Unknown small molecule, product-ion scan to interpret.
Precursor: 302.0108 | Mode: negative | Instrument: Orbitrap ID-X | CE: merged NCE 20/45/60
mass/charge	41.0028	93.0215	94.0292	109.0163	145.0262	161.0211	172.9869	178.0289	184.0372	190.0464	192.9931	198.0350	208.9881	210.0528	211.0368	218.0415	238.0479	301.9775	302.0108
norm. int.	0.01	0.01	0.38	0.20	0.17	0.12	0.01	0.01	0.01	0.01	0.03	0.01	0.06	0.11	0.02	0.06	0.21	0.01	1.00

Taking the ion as [M-H]-, the neutral mass is 302.0108 + 1.0073 = 303.0181 Da.
A 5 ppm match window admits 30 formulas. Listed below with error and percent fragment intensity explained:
C8H14ClNO7S +0.4 ppm, 78%
C12H8F3NO3S +1.2 ppm, 99%
C10H5N7O3S +2.0 ppm, 97%
C9H9F4NO4S -2.5 ppm, 88%
C6H9F3N5O2PS +4.7 ppm, 78%
Given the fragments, C12H8F3NO3S is the most plausible formula (+1.2 ppm; RDBE 8).
Product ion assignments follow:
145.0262 C7H4F3-, loss of C5H3NO3S
94.0292 C5H4NO-, loss of C7H3F3O2S
Product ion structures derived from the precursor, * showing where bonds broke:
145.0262 *c1cccc(C(F)(F)F)c1
94.0292 *c1ccc(O)cn1
Pretty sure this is O=S(=O)(c1cccc(C(F)(F)F)c1)c1ccc(O)cn1 - formula checks out as C12H8F3NO3S.
